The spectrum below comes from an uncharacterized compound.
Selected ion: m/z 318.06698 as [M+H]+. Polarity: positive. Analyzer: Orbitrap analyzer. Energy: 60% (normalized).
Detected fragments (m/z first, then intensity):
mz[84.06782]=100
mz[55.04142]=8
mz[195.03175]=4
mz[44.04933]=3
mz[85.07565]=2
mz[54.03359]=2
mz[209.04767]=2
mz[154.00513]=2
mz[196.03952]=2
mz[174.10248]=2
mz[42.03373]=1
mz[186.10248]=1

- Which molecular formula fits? C12H16ClN3O3S
- Name: Dabuzalgron
- SMILES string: C1CN=C(COc2ccc(Cl)c(NS(C)(=O)=O)c2C)N1
